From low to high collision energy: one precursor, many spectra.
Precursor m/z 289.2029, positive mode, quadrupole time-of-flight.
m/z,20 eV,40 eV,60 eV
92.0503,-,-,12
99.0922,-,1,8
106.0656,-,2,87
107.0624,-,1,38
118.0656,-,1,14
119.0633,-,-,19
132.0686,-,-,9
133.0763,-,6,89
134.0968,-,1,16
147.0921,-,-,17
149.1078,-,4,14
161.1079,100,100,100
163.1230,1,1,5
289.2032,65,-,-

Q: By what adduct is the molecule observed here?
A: [M+H]+
Q: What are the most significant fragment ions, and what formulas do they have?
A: 161.1079 C10H13N2+, 149.1078 C9H13N2+, 147.0921 C9H11N2+, 133.0763 C8H9N2+, 118.0656 C8H8N+, 107.0624 C6H7N2+, 106.0656 C7H8N+, 92.0503 C6H6N+
Q: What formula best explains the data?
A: C16H24N4O
Q: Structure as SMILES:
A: C1CNC(=O)CC(C)N1Cc1ccc(N2CCCC2)nc1
